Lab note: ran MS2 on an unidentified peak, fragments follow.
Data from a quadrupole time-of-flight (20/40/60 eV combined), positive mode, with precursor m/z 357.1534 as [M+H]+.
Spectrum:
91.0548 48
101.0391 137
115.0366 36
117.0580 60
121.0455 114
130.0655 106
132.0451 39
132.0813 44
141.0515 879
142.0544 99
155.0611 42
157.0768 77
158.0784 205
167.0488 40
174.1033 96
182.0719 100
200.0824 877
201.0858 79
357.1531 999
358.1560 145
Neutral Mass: 356.1449
Precursor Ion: C19H19F2N4O+
Fragments: 200.0824 C11H10N3O+; 158.0784 C8H10F2N+; 141.0515 C8H7F2+; 115.0366 C6H5F2+; 101.0391 C8H5+
Formula: C19H18F2N4O
Rdbe: 12
Groups: urea; benzene ring; pyrazole; aryl fluoride
Smiles: Cn1cc(-c2ccccc2)c(NC(=O)NCCc2ccc(F)c(F)c2)n1
